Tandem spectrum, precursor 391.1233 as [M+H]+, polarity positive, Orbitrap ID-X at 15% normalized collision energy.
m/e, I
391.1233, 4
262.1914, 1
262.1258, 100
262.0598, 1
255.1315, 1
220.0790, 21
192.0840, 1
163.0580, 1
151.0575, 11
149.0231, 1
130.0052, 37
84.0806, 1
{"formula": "C20H23ClN2O2S", "smiles": "O=C(N1CCC(Oc2ccncc2Cl)CC1)C1(c2cccs2)CCCC1"}
